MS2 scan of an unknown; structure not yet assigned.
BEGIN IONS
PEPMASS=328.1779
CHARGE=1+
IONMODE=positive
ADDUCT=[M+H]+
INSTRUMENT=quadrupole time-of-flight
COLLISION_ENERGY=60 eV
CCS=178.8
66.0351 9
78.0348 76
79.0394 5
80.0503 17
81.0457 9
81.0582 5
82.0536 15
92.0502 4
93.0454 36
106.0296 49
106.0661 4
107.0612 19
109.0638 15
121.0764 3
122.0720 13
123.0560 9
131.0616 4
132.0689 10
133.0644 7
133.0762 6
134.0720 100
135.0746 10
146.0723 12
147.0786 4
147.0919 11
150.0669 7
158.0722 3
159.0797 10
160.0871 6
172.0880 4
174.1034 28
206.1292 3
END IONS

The [M+H]+ assignment implies a neutral mass of 328.1779 - 1.0073 = 327.1706 Da.
Formula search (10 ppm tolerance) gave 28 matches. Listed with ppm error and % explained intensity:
C14H22FN5O3 -0.1 ppm, 99%
C17H21N5O2 +3.4 ppm, 100%
C14H25N5O2S -6.9 ppm, 99%
Parsimony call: C17H21N5O2 (+3.4 ppm, RDBE 10) beats C14H22FN5O3, which covers the fragments equally but needs more heteroatom kinds.
Interpreting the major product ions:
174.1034 C10H12N3+, loss of C7H10N2O2
134.0720 C7H8N3+, loss of C10H14N2O2
106.0296 C6H4NO+, loss of C11H18N4O
93.0454 C5H5N2+, loss of C12H17N3O2
78.0348 C5H4N+, loss of C12H18N4O2
So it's COC1CC(CNC(=O)c2cccnc2)N(c2cc(C)ncn2)C1, which fits C17H21N5O2.
